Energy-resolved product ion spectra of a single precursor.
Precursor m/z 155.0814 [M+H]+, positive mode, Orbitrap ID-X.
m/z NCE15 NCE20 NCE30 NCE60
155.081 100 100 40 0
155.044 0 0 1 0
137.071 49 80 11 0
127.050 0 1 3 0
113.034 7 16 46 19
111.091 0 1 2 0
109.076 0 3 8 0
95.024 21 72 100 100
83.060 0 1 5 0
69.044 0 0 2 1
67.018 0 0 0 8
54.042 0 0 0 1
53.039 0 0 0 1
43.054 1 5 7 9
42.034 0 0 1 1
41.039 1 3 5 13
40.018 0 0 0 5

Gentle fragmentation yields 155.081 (C7H11N2O2+) as the main ion, while stronger fragmentation makes 95.024 (C4H3N2O+) the main ion.
Q: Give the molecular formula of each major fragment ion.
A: 137.071 C7H9N2O+; 113.034 C4H5N2O2+; 95.024 C4H3N2O+; 41.039 C3H5+
Q: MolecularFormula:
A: C7H10N2O2
Q: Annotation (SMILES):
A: CC(C)n1ccc(C(=O)O)n1
